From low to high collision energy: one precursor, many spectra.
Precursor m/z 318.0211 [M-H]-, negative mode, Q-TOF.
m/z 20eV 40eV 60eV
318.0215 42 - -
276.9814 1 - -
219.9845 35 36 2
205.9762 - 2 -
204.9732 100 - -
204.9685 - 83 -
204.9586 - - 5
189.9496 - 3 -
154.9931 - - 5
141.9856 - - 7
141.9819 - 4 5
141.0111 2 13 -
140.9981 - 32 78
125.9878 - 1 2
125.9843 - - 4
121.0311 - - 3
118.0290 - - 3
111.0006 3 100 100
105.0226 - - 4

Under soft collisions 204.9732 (C7H6ClO3S-) leads; under hard collisions 111.0006 (C6H4Cl-) leads.
Question: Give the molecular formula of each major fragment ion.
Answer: 219.9845 C7H7ClNO3S-; 204.9732 C7H6ClO3S-; 141.0111 C7H6ClO-; 111.0006 C6H4Cl-
Question: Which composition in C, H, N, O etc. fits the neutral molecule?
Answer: C12H14ClNO5S
Question: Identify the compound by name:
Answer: 2-(3-chloro-4-methoxybenzenesulfonamido)pent-4-enoic acid
Question: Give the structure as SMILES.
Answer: C=CCC(NS(=O)(=O)c1ccc(OC)c(Cl)c1)C(=O)O
